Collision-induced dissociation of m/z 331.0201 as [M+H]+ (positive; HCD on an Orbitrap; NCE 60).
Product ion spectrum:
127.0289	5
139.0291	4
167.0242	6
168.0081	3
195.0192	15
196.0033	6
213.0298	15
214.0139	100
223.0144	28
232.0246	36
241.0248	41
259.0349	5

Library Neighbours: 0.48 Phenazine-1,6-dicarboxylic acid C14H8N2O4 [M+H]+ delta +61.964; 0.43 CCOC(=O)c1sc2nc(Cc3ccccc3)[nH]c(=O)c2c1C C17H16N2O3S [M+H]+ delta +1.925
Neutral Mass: 330.0124
Formula: C14H6N2O8
Precursor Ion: C14H7N2O8+
Fragments: 241.0248 C12H5N2O4+; 223.0144 C12H3N2O3+; 214.0139 C11H4NO4+
Np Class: Alkaloids > Nicotinic acid alkaloids > Pyridine alkaloids
Smiles: O=C(O)c1cc(C(=O)O)c2c(n1)C(=O)C(=O)c1cc(C(=O)O)[nH]c1-2
Name: pyrroloquinoline quinone
Main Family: Theonellidae
